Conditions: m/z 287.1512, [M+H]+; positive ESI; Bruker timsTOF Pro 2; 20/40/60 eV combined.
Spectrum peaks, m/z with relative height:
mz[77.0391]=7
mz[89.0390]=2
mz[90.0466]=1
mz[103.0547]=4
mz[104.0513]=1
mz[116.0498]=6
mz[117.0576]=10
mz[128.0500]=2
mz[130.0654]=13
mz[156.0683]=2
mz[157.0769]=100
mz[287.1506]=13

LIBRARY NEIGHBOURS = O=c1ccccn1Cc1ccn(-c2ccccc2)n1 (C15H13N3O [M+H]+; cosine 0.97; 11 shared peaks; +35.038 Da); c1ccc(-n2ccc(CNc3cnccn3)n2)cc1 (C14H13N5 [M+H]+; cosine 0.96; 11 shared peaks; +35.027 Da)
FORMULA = C15H18N4O2
DIAGNOSTIC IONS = 77.0391 = phenyl
SMILES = NC(=O)C1CN(Cc2ccn(-c3ccccc3)n2)CCO1
